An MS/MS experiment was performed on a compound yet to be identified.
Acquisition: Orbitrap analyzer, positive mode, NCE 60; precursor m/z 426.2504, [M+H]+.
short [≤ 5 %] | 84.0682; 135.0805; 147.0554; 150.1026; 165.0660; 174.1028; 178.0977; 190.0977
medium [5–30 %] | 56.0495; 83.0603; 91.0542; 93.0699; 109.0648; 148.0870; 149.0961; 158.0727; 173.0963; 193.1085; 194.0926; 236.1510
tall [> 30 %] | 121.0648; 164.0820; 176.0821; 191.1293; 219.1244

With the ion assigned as [M+H]+, the free molecule has mass 426.2504 - 1.0073 = 425.2431.
The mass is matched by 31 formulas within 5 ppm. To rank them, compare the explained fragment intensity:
C23H31N5O3 +1.0 ppm, 100%
C20H32FN5O4 -1.7 ppm, 100%
C18H32ClN9O +3.0 ppm, 100%
Rather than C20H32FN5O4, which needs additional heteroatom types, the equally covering C23H31N5O3 is selected (+1.0 ppm, RDBE 11).
Identify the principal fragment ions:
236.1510 C11H18N5O+, loss of C12H14O2
219.1244 C11H15N4O+, loss of C12H17NO2
191.1293 C10H15N4+, loss of C13H17NO3
176.0821 C9H10N3O+, loss of C14H22N2O2
164.0820 C8H10N3O+, loss of C15H22N2O2
158.0727 C11H10O+, loss of C12H22N5O2
148.0870 C8H10N3+, loss of C15H22N2O3
121.0648 C8H9O+, loss of C15H23N5O2
91.0542 C7H7+, loss of C16H25N5O3; benzyl/tropylium
Fragment-to-structure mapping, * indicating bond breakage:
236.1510 *N1CCN(c2nnc(C)c(C)c2C(N)=O)CC1
191.1293 *c1c(N2CCN(*)CC2)nnc(C)c1C
158.0727 *C(=O)CC(C)Cc1ccccc1*
121.0648 *Cc1ccccc1OC
Hence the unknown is COc1ccccc1CC(C)CC(=O)N1CCN(c2nnc(C)c(C)c2C(N)=O)CC1, corresponding to C23H31N5O3.
The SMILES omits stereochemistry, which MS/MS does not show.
